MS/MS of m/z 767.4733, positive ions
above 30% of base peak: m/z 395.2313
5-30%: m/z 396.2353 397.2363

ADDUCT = [2M+Na]+
NEUTRAL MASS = 372.2413
FORMULA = C22H32N2O3
PRECURSOR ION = C44H64N4NaO6+
INSTRUMENT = Bruker timsTOF Pro 2
COLLISION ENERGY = 40 eV
CCS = 277.8
